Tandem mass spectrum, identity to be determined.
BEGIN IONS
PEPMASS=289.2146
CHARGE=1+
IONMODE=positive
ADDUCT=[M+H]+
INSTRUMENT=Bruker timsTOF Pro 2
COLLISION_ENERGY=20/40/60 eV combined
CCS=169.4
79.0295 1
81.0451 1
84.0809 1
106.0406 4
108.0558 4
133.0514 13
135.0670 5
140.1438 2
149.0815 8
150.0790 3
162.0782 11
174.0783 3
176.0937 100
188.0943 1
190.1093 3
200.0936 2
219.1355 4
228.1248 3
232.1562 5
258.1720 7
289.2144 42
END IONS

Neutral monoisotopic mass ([M+H]+): 289.2146 - 1.0073 = 288.2073 Da
10 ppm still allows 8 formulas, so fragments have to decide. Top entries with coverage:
C12H25FN6O -0.2 ppm, 9%
C15H24N6 +3.7 ppm, 91%
C14H28N2O4 +8.4 ppm, 15%
Assigned: C15H24N6; ppm error +3.7; rings + double bonds 7.
Observed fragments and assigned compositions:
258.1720 C14H20N5+, loss of methylamine (CH5N)
232.1562 C12H18N5+, loss of C3H7N
219.1355 C10H15N6+, loss of C5H10
176.0937 C8H10N5+, loss of C7H15N
162.0782 C7H8N5+, loss of C8H17N
135.0670 C6H7N4+, loss of C9H18N2
133.0514 C6H5N4+, loss of C9H20N2
Structural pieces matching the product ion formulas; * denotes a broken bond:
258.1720 *CCN(CC(*)C(C)(C)C)c1ncnc2c1ncn2C
232.1562 *C(CN(*)c1ncnc2c1ncn2C)C(C)(C)C
219.1355 *CN(CCN(*)C)c1ncnc2c1ncn2C
135.0670 *c1ncnc2c1ncn2C
The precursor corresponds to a C15H24N6 species with structure C(C)(C)(C)C1CN(c2ncnc3c2ncn3C)CCN1C.
